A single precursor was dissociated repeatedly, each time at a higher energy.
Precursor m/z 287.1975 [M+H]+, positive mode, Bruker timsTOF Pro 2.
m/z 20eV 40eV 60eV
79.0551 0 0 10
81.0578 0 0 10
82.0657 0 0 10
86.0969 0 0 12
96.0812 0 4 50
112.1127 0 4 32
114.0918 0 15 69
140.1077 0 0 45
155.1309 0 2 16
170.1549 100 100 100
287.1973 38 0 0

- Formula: C14H26N2O4
- SMILES: CC1CN(C(C(=O)NC(C)C(=O)O)C(C)C)CC(C)O1
